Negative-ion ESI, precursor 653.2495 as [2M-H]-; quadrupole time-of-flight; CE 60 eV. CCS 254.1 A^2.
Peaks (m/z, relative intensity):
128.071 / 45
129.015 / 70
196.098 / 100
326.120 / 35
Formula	C16H19F2NO4
Name	1-[4-(2,4-difluorophenoxy)butanoyl]piperidine-4-carboxylic acid
Smiles	C1(C(=O)O)CCN(C(=O)CCCOc2ccc(F)cc2F)CC1
